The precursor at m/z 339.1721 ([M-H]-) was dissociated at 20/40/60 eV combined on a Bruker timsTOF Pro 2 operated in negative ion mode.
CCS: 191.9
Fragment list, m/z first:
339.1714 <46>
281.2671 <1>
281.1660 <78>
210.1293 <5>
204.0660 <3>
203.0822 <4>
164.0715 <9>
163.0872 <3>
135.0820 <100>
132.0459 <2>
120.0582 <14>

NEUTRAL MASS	340.1787
PRECURSOR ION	C20H23N2O3-
FRAGMENTS	281.1660 C18H21N2O-, 210.1293 C15H16N-, 203.0822 C11H11N2O2-, 164.0715 C9H10NO2-, 163.0872 C9H11N2O-, 135.0820 C9H11O-, 120.0582 C8H8O-
FORMULA	C20H24N2O3
RDBE	10
GROUPS	amide; benzene ring
SMILES	CCNC(=O)c1cccc(NC(=O)COc2cc(C)ccc2CC)c1
